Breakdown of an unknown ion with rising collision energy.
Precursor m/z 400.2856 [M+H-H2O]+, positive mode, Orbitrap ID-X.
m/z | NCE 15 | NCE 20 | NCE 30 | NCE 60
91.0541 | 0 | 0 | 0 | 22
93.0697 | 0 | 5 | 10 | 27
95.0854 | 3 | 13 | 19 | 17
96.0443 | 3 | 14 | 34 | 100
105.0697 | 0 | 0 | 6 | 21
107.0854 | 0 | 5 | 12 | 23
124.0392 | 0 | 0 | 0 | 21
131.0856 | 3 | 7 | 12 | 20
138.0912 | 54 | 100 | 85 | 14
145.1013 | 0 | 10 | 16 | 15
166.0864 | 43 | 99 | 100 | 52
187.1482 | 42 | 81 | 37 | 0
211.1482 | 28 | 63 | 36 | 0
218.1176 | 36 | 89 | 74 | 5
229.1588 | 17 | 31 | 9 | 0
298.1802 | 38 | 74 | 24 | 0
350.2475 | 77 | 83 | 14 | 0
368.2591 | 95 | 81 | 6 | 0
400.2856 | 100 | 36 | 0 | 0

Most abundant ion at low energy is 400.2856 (C25H38NO3+); at high energy it is 96.0443 (C5H6NO+).
Which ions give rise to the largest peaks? 368.2591 C24H34NO2+, 350.2475 C24H32NO+, 298.1802 C19H24NO2+, 229.1588 C16H21O+, 218.1176 C13H16NO2+, 107.0854 C8H11+, 96.0443 C5H6NO+. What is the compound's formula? C25H39NO4. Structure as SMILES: C123C(=O)CC(OC)C(O)CCCC(C)=CC1C=C(C)C(C)C2C(CC(C)C)NC3=O.
